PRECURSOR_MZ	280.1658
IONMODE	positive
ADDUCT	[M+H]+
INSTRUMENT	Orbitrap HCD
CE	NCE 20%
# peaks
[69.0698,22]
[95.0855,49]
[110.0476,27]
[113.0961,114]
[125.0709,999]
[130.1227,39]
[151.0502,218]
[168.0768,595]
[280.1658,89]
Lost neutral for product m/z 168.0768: C7H12O. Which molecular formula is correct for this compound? C14H21N3O3. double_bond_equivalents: 6. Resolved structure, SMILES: C(=O)(Nc1cccnc1OC)NC1(CC)CCOCC1. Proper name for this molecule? 3-(4-ethyloxan-4-yl)-1-(2-methoxypyridin-3-yl)urea.
